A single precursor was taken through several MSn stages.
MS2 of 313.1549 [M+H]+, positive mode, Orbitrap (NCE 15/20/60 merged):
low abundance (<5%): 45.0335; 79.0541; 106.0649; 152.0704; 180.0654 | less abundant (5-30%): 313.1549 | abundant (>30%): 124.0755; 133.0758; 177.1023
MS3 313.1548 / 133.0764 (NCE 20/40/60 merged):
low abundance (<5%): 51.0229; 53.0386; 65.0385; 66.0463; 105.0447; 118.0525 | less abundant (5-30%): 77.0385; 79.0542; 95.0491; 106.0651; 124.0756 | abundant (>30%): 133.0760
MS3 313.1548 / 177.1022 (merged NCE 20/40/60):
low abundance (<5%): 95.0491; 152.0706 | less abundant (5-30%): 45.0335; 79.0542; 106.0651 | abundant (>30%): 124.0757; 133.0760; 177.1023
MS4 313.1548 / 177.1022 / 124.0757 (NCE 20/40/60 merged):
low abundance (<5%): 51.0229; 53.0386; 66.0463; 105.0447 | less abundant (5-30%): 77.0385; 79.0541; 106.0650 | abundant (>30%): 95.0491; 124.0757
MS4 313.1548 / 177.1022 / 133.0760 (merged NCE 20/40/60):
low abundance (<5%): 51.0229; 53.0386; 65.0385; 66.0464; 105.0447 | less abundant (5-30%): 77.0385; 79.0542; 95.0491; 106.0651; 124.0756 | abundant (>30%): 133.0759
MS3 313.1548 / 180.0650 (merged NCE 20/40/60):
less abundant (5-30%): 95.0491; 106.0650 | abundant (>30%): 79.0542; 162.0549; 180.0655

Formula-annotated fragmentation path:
C18H21N2O3+, minus C10H12O3 gives C8H9N2+
C18H21N2O3+, minus C8H8O2 gives C10H13N2O+, minus C3H3N gives C7H10NO+
C18H21N2O3+, minus C8H8O2 gives C10H13N2O+, minus C2H4O gives C8H9N2+
C18H21N2O3+, minus C9H11N gives C9H10NO3+
1. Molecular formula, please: C18H20N2O3
2. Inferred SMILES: c12ccc(OC)cc1OCCN(C(=O)c1ncc(C)cc1C)C2
